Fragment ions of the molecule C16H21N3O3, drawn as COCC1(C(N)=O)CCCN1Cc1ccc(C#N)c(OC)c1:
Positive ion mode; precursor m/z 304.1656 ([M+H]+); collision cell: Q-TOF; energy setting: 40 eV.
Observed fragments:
**ABUNDANT (30-100%)** 146.061
**LESS ABUNDANT (5-30%)** 259.145 116.050
**LOW ABUNDANCE (0-5%)** 118.066 91.054 89.039
